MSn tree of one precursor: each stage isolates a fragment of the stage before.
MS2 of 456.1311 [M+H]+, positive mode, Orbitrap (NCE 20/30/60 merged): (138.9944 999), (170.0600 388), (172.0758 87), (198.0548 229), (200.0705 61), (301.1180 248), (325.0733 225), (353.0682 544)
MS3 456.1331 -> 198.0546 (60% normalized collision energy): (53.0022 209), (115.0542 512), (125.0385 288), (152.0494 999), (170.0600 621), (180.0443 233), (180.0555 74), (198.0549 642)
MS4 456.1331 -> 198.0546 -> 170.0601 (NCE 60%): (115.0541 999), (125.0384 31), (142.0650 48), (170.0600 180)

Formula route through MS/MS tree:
C23H23ClN3O5+ -(C11H15ClN2O3)-> C12H8NO2+ -(CO)-> C11H8NO+
FORMULA	C23H22ClN3O5
SMILES	CCC(NC(=O)C(Cc1cc(=O)[nH]c2ccccc12)NC(=O)c1ccc(Cl)cc1)C(=O)O
